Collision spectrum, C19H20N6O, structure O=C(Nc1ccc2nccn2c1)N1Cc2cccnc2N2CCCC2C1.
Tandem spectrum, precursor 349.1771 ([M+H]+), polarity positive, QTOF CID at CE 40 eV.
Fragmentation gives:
| 质荷比 | 相对强度 | 归属 |
| --- | --- | --- |
| 119.0244 | 2 |  |
| 160.0515 | 100 | C8H6N3O+ |
| 173.1085 | 8 | C11H13N2+ |
| 190.1347 | 10 | C11H16N3+ |
